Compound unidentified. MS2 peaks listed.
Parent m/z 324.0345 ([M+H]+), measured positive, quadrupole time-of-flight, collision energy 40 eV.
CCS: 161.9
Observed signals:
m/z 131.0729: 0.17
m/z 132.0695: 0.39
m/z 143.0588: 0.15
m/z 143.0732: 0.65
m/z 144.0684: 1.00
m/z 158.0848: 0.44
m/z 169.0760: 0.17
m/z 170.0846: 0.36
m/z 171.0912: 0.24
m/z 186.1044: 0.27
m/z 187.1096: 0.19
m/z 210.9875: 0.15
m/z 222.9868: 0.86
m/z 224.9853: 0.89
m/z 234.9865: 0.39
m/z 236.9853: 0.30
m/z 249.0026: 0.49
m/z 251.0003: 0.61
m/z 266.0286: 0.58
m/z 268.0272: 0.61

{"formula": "C13H14BrN3O2", "smiles": "N#Cc1cc(Br)ccc1N1CCN(C(=O)CO)CC1"}
